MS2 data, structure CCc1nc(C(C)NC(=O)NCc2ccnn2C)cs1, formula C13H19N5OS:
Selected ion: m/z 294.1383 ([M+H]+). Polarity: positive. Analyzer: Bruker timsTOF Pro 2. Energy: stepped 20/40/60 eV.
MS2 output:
30-100%: 140.054
5-30%: 85.011,95.061,125.030,142.050,157.080
0-5%: 112.088,155.094,183.060
